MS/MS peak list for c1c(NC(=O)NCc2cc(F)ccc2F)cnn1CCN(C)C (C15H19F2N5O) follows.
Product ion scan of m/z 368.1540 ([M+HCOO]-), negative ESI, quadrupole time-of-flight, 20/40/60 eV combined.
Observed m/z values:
over 30%: 168.0264, 322.1484
5 to 30%: 93.0145, 113.0200, 148.0205
up to 5%: 81.0329, 153.1146
Ion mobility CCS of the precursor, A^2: 195.2
